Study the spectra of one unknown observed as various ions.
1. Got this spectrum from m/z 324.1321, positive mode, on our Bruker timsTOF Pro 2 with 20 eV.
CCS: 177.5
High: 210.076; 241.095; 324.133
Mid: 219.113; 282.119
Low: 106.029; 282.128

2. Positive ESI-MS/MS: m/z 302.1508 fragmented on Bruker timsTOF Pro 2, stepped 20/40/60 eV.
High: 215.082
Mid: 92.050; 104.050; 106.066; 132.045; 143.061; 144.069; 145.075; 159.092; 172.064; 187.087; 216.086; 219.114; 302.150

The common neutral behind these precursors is 301.1429 from 324.1321 as [M+Na]+, 301.1435 from 302.1508 as [M+H]+.
- Predicted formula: C16H19N3O3
- Annotated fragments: from the [M+Na]+ precursor, 282.119 C14H17N3NaO2+, 241.095 C12H14N2NaO2+, 219.113 C12H15N2O2+, 210.076 C11H11N2NaO+
- Top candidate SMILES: Cc1cc(CNc2cccc(C(=O)N3CCOCC3)c2)no1
